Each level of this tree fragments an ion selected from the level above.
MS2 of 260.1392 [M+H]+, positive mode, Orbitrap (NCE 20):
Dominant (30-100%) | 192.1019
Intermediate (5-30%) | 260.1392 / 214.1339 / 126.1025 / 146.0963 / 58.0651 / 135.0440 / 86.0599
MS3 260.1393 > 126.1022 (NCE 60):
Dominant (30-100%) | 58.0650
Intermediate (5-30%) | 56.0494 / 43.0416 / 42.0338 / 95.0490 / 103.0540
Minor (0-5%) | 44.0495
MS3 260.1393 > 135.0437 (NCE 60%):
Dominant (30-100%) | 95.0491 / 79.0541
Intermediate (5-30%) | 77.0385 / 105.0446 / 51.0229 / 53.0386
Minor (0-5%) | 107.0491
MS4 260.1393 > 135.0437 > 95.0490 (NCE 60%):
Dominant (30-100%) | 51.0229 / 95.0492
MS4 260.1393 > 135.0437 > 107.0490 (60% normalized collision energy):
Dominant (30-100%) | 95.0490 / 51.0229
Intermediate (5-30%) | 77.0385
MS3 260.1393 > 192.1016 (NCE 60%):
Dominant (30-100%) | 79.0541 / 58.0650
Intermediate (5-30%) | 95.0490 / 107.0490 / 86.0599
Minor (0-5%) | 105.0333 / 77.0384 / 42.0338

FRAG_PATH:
C14H18N3O2+ -(C8H6O2)-> C6H12N3+
C14H18N3O2+ -(C6H11N3)-> C8H7O2+ -(C2O)-> C6H7O+
C14H18N3O2+ -(C6H11N3)-> C8H7O2+ -(CO)-> C7H7O+
C14H18N3O2+ -(C3H4N2)-> C11H14NO2+
{"formula": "C14H17N3O2", "smiles": "CN(CCn1cccn1)C(C(=O)O)c1ccccc1"}
